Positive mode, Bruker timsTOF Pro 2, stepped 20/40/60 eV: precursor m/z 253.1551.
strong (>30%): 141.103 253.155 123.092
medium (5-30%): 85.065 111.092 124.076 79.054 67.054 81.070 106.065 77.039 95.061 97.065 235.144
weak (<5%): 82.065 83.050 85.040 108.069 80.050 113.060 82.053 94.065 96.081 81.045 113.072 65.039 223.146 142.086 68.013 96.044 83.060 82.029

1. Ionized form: [M+H]+
2. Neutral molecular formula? C13H20N2O3
3. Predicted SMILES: C1CCC(Cc2noc(C3CCOCC3)n2)OC1
